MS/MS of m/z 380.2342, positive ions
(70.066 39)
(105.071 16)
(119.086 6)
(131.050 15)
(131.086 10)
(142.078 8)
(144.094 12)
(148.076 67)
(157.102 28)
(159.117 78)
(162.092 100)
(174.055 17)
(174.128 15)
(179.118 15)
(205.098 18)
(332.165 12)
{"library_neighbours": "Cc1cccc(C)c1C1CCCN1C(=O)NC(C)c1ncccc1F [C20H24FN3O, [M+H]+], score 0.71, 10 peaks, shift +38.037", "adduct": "[M+H]+", "formula": "C23H29N3O2", "smiles": "CNC(=O)c1cccc(CCNC(=O)N2CCCC2c2c(C)cccc2C)c1", "instrument": "Bruker timsTOF Pro 2", "collision_energy": "40 eV", "ccs": "184.1"}
